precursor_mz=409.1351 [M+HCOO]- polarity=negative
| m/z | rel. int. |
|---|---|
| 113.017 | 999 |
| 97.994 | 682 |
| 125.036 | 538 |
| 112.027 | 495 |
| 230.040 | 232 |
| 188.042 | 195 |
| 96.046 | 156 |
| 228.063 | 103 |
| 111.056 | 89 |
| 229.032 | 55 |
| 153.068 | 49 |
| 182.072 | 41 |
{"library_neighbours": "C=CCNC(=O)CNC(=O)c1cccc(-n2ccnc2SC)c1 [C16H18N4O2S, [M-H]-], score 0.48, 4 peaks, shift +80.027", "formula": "C17H21FN4O2S", "fragments": "230.040 C11H8N3OS-, 125.036 C5H5N2O2-, 113.017 C4H5N2S-, 112.027 C4H4N2O2-, 111.056 C5H7N2O-, 96.046 C5H6NO-", "smiles": "CNC(=O)CN(CCCF)C(=O)c1cccc(-n2ccnc2SC)c1", "name": "2-[N-(3-fluoropropyl)-1-{3-[2-(methylsulfanyl)-1H-imidazol-1-yl]phenyl}formamido]-N-methylacetamide", "instrument": "Bruker timsTOF Pro 2", "collision_energy": "60 eV", "ccs": "198.2"}
